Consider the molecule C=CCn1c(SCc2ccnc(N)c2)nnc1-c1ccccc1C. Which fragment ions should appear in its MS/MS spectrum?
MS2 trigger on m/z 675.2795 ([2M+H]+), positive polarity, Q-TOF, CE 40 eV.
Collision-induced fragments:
strong (>30%): 338.144 [C18H20N5S+]
medium (5-30%): 200.119 [C12H14N3+]
weak (<5%): 139.033 [C6H7N2S+]
Collision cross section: 257.4
